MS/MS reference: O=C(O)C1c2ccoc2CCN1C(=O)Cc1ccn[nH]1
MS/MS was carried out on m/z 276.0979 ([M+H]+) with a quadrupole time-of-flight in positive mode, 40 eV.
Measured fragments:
low abundance (≤ 5 %): [77.038 [C6H5+] / 94.065 [C6H8N+] / 109.028 [C6H5O2+] / 111.045 [C6H7O2+] / 121.028 [C7H5O2+] / 123.044 [C7H7O2+]]
less abundant (5–30 %): [95.049 [C6H7O+] / 105.034 [C7H5O+] / 109.040 [C5H5N2O+] / 139.039 [C7H7O3+]]
abundant (> 30 %): [81.045 [C4H5N2+] / 122.060 [C7H8NO+]]
Collision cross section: 159.8
